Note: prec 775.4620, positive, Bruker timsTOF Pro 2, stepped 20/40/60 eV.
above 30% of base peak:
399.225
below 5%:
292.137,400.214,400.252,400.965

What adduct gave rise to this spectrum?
[2M+Na]+
Neutral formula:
C21H32N2O4
